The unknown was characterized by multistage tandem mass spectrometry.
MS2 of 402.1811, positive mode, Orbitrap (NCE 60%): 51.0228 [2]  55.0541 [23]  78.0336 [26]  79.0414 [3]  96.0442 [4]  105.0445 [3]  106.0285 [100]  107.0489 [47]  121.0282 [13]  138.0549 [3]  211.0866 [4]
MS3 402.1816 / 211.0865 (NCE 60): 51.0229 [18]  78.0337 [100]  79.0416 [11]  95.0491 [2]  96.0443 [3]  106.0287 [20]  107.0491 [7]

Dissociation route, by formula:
C24H24N3O3+, minus C11H13NO2 gives C13H11N2O+
1. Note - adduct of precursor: [M+H]+
2. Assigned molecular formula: C24H23N3O3
3. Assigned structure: O=C(Nc1ccc(CNC(=O)c2ccccc2OCC2CC2)cc1)c1ccncc1
